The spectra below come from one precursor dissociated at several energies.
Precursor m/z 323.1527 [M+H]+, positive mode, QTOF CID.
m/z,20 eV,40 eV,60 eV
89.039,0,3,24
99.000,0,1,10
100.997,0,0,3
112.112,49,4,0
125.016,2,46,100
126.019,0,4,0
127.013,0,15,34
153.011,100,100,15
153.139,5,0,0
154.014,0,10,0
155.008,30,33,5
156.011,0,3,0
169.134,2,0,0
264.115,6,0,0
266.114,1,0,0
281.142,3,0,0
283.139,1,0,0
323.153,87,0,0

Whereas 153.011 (C8H6ClO+) is the most intense fragment under gentle conditions, 125.016 (C7H6Cl+) prevails under harsh ones.
1. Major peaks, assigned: 153.011 C8H6ClO+, 125.016 C7H6Cl+, 112.112 C7H14N+, 89.039 C7H5+
2. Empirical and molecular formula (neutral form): C17H23ClN2O2
3. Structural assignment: CC(=O)NC(C)C1CCN(C(=O)c2cccc(Cl)c2C)CC1
